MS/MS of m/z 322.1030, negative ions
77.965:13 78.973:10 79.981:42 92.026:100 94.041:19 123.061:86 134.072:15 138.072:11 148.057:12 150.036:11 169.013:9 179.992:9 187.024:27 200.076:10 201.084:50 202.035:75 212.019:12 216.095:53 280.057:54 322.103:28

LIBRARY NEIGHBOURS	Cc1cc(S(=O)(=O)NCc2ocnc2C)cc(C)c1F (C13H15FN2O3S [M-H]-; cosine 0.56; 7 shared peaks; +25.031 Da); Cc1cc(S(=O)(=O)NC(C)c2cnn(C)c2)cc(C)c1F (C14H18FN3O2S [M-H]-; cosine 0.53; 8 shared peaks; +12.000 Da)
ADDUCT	[M-H]-
NEUTRAL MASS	323.1104
CANDIDATE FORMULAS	C15H18FN3O2S (-0.3 ppm), C13H20F2NO4P (+1.5 ppm), C7H17ClF3N7O2 (+5.7 ppm), C8H18F4N5O2P (-9.7 ppm); 53 CHNOPSFCl formulas within 10 ppm
FORMULA	C15H18FN3O2S
PRECURSOR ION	C15H17FN3O2S-
FRAGMENTS	202.035 C8H9FNO2S-; 123.061 C8H8F-; 92.026 C4H2N3-
GROUPS	sulfonamide; benzene ring; imidazole; aryl fluoride
SMILES	Cc1cc(F)cc(C)c1S(=O)(=O)NC1CC(C)n2ccnc21
INSTRUMENT	Bruker timsTOF Pro 2
COLLISION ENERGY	40 eV
CCS	171.3
